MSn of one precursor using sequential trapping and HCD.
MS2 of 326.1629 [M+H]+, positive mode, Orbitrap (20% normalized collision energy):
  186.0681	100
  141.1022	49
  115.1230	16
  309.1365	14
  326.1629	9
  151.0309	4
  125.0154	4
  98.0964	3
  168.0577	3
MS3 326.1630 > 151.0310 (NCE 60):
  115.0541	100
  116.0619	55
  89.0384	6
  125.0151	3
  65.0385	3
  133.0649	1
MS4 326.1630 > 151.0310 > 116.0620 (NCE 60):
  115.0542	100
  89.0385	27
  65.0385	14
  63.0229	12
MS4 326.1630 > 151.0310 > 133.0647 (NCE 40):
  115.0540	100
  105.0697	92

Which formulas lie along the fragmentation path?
C16H25ClN3O2+ -(C7H17N3O2)-> C9H8Cl+ -(Cl)-> C9H8+
Which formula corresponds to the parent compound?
C16H24ClN3O2
Identify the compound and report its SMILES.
NC1CCCC1CNC(=O)NCC(CO)c1ccc(Cl)cc1
